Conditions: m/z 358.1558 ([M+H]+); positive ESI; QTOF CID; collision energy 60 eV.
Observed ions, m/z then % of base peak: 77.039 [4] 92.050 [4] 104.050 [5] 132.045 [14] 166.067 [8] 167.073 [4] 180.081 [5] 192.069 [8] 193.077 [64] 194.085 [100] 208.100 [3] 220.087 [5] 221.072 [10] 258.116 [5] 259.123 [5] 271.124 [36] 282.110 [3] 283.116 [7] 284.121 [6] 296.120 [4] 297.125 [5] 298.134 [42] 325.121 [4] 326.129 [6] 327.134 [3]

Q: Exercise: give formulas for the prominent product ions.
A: 298.134 C20H16N3+; 194.085 C13H10N2+; 193.077 C13H9N2+
Q: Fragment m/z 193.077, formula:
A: C13H9N2+
Q: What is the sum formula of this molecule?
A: C22H19N3O2
Q: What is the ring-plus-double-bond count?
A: 15
Q: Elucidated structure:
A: COCc1cccc(NC(=O)c2ccc(-n3cnc4ccccc43)cc2)c1
Q: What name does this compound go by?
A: 4-(1H-1,3-benzodiazol-1-yl)-N-[3-(methoxymethyl)phenyl]benzamide
